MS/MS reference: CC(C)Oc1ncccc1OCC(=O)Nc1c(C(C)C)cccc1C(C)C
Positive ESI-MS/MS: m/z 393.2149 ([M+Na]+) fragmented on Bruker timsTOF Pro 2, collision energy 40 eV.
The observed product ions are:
133.0137 : 67% C5H4NNaO2+; 146.0209 : 7% C6H5NNaO2+; 174.0151 : 14% C7H5NNaO3+; 175.0609 : 23% C8H10NNaO2+; 226.1199 : 19% C13H17NNaO+; 241.1449 : 6% C14H20NNaO+; 351.1690 : 100% C19H24N2NaO3+
CCS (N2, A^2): 202.1
